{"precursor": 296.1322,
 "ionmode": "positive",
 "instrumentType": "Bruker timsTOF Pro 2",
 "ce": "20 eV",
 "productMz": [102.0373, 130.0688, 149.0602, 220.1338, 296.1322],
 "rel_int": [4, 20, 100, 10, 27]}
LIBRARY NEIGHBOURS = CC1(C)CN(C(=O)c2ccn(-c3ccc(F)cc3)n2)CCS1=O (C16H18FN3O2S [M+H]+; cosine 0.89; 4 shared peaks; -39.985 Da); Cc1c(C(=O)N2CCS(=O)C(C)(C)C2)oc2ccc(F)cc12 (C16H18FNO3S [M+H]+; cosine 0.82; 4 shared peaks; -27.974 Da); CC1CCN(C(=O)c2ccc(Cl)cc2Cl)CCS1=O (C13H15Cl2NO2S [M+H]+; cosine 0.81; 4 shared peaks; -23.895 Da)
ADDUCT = [M+H]+
NEUTRAL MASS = 295.1242
CANDIDATE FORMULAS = C15H21NO3S (+2.4 ppm), C11H20F2N3O2P (-4.1 ppm), C10H22ClN5OS (+5.3 ppm), C9H22N5O2PS (+5.9 ppm), C12H19F2NO5 (+6.1 ppm); 21 CHNOPSFCl formulas within 10 ppm
FORMULA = C15H21NO3S
SMILES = COc1cc(C(=O)N2CCS(=O)C(C)(C)C2)ccc1C
NAME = 4-(3-methoxy-4-methylbenzoyl)-2,2-dimethyl-1lambda4-thiomorpholin-1-one
